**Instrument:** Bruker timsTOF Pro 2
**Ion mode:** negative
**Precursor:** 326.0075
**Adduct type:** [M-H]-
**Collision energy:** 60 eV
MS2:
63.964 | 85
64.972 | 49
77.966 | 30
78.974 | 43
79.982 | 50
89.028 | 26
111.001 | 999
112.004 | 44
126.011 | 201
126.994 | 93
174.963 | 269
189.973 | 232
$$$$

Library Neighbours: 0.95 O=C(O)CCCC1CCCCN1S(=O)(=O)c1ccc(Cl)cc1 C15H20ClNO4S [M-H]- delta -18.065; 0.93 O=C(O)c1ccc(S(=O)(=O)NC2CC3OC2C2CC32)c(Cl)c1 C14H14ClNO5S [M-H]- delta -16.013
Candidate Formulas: C11H12ClF2NO4S (+1.3 ppm), C9H3F2N7O5 (-4.9 ppm), C12H10F5NS2 (-8.3 ppm); 97 CHNOPSFCl formulas within 10 ppm
Formula: C11H12ClF2NO4S
Groups: carboxylic acid, sulfonamide, benzene ring, aryl chloride
Smiles: CCC(F)(F)CNS(=O)(=O)c1ccc(C(=O)O)cc1Cl
